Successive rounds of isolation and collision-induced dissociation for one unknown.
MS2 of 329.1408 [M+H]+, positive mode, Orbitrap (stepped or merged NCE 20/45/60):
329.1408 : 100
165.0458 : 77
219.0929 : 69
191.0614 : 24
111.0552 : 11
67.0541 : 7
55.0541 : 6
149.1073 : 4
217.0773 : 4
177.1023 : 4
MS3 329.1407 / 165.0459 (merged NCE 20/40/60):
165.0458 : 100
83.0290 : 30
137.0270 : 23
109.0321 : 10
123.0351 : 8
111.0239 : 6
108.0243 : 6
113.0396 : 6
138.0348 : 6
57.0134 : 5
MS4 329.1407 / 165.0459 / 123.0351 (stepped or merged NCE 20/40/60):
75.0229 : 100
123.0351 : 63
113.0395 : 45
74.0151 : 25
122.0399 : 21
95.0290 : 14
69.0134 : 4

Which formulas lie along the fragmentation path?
C17H18FN4O2+, minus C9H12N2O gives C8H6FN2O+, minus C2H2O gives C6H4FN2+
- From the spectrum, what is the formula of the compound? C17H17FN4O2
- Structure, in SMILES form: Cc1ccc(OCC2CCN(c3nc4ccc(F)cc4o3)C2)nn1
- State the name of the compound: 6-fluoro-2-(3-{[(6-methylpyridazin-3-yl)oxy]methyl}pyrrolidin-1-yl)-1,3-benzoxazole
